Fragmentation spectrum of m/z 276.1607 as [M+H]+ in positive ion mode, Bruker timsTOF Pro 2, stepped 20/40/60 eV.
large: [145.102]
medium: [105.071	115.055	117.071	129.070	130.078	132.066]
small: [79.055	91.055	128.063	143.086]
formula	C16H21NO3
smiles	Cc1ccc2c(c1)C(NC(=O)C1(O)CCOC1)CCC2
